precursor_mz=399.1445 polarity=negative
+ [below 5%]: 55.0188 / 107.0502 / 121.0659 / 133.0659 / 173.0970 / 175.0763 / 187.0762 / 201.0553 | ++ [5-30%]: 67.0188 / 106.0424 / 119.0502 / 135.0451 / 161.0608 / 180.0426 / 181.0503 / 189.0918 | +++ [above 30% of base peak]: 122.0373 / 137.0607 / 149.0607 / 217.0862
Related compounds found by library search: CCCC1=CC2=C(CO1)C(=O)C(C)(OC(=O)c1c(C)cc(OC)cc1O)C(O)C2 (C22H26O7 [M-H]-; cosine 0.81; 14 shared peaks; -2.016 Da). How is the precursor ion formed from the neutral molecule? [M-H]-. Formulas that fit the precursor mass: C22H24O7 (-1.1 ppm), C23H28O2S2 (-3.2 ppm), C18H26ClFN4OS (+4.5 ppm); 71 CHNOPSFCl formulas within 5 ppm. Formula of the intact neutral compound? C22H24O7. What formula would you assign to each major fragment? 217.0862 C13H13O3-, 149.0607 C9H9O2-, 137.0607 C8H9O2-, 122.0373 C7H6O2-, 67.0188 C4H3O-. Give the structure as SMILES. CC=CC1=CC2=C(CO1)C(=O)C(C)(OC(=O)c1c(C)cc(O)cc1OC)C(O)C2. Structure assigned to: Kasanosin C. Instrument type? Orbitrap ID-X, MSn scans merged into one pseudo-MS2. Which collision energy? stepped or merged NCE 15/20/40/60.
